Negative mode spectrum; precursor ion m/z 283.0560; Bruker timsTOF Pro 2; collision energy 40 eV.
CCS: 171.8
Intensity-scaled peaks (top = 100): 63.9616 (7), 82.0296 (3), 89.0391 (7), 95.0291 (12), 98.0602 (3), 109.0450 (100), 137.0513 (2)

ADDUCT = [M-H]-
NEUTRAL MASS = 284.0631
PRECURSOR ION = C12H12FN2O3S-
FRAGMENTS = 98.0602 C5H8NO-, 89.0391 C7H5-, 82.0296 C4H4NO-, 63.9616 O2S-
FORMULA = C12H13FN2O3S
RDBE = 7
GROUPS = sulfonamide; benzene ring; aryl fluoride
NAME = N-[(3-fluorophenyl)methyl]-1-(4-methyl-1,2-oxazol-3-yl)methanesulfonamide
SMILES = Cc1conc1CS(=O)(=O)NCc1cccc(F)c1
